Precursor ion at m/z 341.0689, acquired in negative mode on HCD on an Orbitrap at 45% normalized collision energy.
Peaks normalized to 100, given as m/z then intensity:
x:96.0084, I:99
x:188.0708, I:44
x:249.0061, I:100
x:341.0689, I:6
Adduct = [M-H]-
Formula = C18H15ClN2O3
Groups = amide; imide; benzene ring; aryl chloride
Smiles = O=C(NN1C(=O)C2C3C=CC(C4CC34)C2C1=O)c1ccc(Cl)cc1
